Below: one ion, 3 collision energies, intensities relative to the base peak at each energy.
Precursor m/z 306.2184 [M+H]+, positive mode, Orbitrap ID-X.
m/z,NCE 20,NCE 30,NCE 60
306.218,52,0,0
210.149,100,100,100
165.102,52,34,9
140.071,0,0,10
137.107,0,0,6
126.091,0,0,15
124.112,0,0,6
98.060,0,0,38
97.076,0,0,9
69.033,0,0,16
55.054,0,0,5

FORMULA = C17H27N3O2
SMILES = n1(CCCC(=O)N2CCC3(CCCO3)CC2)nc(C)cc1C
